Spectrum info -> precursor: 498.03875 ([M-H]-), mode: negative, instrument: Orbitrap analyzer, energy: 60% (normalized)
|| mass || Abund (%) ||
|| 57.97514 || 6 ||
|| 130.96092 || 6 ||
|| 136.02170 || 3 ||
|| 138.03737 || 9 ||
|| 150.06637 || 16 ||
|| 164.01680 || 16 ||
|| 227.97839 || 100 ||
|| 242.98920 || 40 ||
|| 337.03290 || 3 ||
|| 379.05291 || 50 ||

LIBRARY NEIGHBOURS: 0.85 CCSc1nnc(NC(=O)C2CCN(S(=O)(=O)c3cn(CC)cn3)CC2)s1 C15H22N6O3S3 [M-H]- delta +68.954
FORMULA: C18H21N5O4S4
PRECURSOR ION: C18H20N5O4S4-
FRAGMENTS: 242.98920 C8H7N2O3S2-; 227.97839 C8H6NO3S2-; 164.01680 C8H6NOS-; 138.03737 C7H8NS-; 57.97514 CNS-
GROUPS: amide, sulfonamide, thioether, benzene ring, piperidine, thiazole
SMILES: CCSc1nnc(NC(=O)C2CCN(S(=O)(=O)c3ccc4c(c3)sc(=O)n4C)CC2)s1
